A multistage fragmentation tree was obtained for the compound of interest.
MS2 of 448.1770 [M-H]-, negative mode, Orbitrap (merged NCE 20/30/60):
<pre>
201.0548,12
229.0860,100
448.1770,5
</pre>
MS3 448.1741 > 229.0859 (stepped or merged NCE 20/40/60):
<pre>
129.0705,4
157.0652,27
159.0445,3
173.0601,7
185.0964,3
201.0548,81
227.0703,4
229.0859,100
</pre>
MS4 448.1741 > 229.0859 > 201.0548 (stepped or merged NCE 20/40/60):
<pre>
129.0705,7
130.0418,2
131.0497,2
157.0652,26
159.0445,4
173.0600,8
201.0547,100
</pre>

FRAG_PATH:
C26H26NO6- -(C12H13NO3)-> C14H13O3- -(C2H4)-> C12H9O3-
What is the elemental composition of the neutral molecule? C26H27NO6
Which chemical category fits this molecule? Amino acids, peptides, and analogues
Compound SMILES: Cc1c(OC(C)C(=O)NC(Cc2ccccc2)C(=O)O)ccc2c3c(c(=O)oc12)CCCC3
